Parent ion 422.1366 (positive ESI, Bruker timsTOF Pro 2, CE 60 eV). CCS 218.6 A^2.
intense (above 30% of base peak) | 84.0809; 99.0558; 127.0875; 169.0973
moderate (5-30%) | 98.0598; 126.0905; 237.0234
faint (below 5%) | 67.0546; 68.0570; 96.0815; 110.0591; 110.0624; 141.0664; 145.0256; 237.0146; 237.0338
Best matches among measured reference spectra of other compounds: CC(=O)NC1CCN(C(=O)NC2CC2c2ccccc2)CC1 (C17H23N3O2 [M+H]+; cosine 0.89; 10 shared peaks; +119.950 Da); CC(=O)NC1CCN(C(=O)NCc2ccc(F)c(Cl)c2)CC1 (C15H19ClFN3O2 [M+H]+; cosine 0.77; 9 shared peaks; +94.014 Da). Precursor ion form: [M+H]+. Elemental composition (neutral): C17H22F3N3O4S. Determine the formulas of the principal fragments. 127.0875 C6H11N2O+; 99.0558 C4H7N2O+; 84.0809 C5H10N+. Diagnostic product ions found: 84.0809 = tetrahydropyridinium (piperidine type). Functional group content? amide, sulfone, urea, benzene ring, piperidine, trifluoromethyl. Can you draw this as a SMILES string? CC(=O)NC1CCN(C(=O)NCc2cc(C(F)(F)F)cc(S(C)(=O)=O)c2)CC1.
